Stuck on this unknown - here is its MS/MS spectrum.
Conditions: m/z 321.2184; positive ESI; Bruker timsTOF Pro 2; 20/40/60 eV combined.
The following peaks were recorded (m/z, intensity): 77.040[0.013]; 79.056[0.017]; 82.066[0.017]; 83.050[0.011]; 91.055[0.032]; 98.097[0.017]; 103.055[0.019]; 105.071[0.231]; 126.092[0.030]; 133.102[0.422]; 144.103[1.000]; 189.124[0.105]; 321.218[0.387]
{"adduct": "[M+H]+", "formula": "C18H28N2O3", "groups": "amide; alcohol; tertiary amine; benzene ring; pyrrolidine", "smiles": "CCc1ccc(C(C)NC(=O)C(C)N2CC(O)CC2CO)cc1"}
